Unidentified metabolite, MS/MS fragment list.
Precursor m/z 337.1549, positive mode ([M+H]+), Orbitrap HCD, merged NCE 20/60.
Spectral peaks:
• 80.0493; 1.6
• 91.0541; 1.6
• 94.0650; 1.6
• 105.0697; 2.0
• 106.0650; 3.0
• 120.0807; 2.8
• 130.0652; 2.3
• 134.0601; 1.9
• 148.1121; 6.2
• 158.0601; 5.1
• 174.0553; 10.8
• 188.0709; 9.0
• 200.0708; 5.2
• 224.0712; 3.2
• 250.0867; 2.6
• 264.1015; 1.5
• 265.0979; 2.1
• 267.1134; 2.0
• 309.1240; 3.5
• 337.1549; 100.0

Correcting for [M+H]+, the parent compound comes out at 337.1549 - 1.0073 = 336.1476 Da.
The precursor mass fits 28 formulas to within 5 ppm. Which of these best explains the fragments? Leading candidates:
C20H20N2O3 +0.7 ppm, 100%
C13H20N8OS -1.4 ppm, 98%
C15H21ClN6O +3.2 ppm, 100%
Tied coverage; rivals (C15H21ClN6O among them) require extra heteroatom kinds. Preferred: C20H20N2O3, +0.7 ppm, RDBE 12.
Here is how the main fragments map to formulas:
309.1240 C18H17N2O3+, loss of ethylene (C2H4)
224.0712 C14H10NO2+, loss of C6H11NO
158.0601 C10H8NO+, loss of C10H13NO2
Natural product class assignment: Alkaloids; Tyrosine alkaloids
Has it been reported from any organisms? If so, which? Schizozygia coffaeoides
Compound: Schizozygine. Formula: C20H20N2O3. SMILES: C123C=CCN4CCC5c6cc7c(cc6N(C(=O)C1)C5(CC2)C43)OCO7.
